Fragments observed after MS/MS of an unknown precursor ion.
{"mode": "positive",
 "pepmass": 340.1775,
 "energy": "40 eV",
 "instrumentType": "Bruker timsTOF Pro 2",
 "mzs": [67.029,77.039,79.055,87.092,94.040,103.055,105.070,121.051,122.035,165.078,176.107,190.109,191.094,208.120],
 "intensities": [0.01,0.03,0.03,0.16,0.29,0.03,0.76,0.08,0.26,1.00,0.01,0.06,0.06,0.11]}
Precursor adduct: [M+H]+
Composition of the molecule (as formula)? C18H21N5O2
Top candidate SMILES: C(C(=O)N1CCN(C(=O)c2nccnc2N)CC1)c1ccc(C)cc1
